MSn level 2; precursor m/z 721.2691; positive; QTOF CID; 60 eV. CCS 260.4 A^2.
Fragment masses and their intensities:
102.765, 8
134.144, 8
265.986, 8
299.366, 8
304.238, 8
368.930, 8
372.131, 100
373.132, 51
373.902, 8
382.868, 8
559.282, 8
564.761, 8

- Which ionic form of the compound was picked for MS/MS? [2M+Na]+
- Formula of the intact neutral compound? C18H18F3N3O
- Anyone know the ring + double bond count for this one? 10
